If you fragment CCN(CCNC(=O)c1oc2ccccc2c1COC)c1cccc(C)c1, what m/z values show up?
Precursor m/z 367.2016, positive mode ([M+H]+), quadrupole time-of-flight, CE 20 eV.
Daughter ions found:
mass/charge  I(rel)
148.112      10
200.071      94
202.087      24
203.118      9
232.097      83
317.166      6
335.176      81
367.202      100
CCS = 194.4
